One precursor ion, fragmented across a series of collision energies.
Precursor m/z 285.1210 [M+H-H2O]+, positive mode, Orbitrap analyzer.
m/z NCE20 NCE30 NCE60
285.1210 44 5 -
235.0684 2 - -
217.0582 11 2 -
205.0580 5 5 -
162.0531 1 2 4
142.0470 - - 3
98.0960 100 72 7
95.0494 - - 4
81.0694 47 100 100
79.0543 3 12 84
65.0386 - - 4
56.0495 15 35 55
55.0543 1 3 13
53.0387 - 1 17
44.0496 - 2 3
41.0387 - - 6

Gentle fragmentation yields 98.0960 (C6H12N+) as the main ion, while stronger fragmentation makes 81.0694 (C6H9+) the main ion.
Write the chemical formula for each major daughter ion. 217.0582 C9H8F3N2O+; 98.0960 C6H12N+; 81.0694 C6H9+; 79.0543 C6H7+; 56.0495 C3H6N+; 55.0543 C4H7+; 53.0387 C4H5+. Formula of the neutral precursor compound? C14H17F3N2O2. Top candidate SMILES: O=C(NCCC(O)C1CC1)Nc1cccc(C(F)(F)F)c1.
